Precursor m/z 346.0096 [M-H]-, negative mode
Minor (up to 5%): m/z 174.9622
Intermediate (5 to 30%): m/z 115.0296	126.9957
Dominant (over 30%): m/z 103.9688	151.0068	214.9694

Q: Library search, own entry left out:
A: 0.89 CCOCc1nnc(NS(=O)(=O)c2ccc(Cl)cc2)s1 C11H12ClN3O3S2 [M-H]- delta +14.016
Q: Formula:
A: C12H14ClN3O3S2
Q: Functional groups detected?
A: methoxy; sulfonamide; benzene ring; aryl chloride
Q: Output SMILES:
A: COC(C)(C)c1nsc(NS(=O)(=O)c2ccccc2Cl)n1
Q: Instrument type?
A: Bruker timsTOF Pro 2
Q: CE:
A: 60 eV
Q: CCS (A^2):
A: 247.8
